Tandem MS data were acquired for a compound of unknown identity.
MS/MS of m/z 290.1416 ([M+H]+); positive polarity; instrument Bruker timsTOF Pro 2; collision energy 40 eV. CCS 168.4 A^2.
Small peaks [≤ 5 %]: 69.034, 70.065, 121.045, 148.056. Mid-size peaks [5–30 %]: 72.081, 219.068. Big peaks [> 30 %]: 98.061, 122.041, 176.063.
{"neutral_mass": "289.1339", "precursor_ion": "C14H17FN5O+", "fragments": "176.063 C9H7FN3+; 98.061 C5H8NO+; 72.081 C4H10N+", "diagnostic_ions": "70.065 = pyrrolinium (proline/pyrrolidine immonium)", "formula": "C14H16FN5O", "rdbe": "9", "groups": "urea; benzene ring; pyrrolidine; aryl fluoride", "smiles": "O=C(NCc1nc(-c2ccc(F)cc2)n[nH]1)N1CCCC1"}
